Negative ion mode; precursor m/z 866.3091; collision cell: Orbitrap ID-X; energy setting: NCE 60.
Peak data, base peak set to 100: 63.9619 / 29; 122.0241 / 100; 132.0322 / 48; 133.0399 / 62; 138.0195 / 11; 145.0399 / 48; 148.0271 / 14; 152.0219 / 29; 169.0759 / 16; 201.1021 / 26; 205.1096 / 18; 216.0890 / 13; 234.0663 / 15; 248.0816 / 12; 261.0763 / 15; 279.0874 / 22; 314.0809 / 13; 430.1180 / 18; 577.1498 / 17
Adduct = [M-H]-
Formula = C45H50ClN7O7S
Precursor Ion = C45H49ClN7O7S-
Name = Venetoclax
Smiles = CC1(C)CCC(CN2CCN(c3ccc(C(=O)NS(=O)(=O)c4ccc(NCC5CCOCC5)c([N+](=O)[O-])c4)c(Oc4cnc5[nH]ccc5c4)c3)CC2)=C(c2ccc(Cl)cc2)C1
